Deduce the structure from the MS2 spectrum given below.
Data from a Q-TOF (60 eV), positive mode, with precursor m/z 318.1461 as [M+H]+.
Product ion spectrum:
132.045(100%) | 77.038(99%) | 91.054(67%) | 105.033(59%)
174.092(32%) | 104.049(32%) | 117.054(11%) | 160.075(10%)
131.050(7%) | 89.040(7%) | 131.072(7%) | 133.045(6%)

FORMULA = C16H19N3O4
SMILES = COC(C(=O)N1CCOC(c2nnc(C)o2)C1)c1ccccc1
